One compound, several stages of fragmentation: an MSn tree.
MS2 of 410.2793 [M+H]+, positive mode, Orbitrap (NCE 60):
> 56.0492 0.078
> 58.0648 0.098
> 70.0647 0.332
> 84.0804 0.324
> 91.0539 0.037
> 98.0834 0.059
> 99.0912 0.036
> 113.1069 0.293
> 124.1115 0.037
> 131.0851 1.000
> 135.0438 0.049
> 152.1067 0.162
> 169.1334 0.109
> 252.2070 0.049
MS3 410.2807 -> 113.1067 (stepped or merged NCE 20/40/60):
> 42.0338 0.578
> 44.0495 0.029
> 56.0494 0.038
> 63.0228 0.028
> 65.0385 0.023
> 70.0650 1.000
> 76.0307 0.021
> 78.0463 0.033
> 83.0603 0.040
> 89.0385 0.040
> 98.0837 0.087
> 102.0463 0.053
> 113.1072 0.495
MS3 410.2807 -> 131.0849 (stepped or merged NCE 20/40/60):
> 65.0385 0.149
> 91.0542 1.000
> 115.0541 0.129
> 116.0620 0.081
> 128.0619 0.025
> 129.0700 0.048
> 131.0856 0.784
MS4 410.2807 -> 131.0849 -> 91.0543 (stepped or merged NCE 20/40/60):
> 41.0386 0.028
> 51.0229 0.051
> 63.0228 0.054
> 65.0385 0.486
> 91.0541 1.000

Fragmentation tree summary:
C25H36N3O2+ -(C19H23NO2)-> C6H13N2+
C25H36N3O2+ -(C15H25N3O2)-> C10H11+ -(C3H4)-> C7H7+
Suggest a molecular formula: C25H35N3O2. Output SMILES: C(C#CCN1CCN(C)CC1)OC1CCN(C(=O)C2CCCc3ccccc32)CC1.
